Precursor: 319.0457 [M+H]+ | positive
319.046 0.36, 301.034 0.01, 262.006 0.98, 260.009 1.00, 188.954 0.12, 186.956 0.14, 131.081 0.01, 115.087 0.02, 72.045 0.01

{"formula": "C12H16BrFN2O2", "precursor_ion": "C12H17BrFN2O2+", "fragments": "260.009 C10H12BrFNO+, 186.956 C7H5BrF+", "smiles": "CNC(=O)CN(CCO)Cc1cc(Br)ccc1F", "name": "2-{[(5-bromo-2-fluorophenyl)methyl](2-hydroxyethyl)amino}-N-methylacetamide", "instrument": "Bruker timsTOF Pro 2", "collision_energy": "20 eV", "ccs": "160.9"}
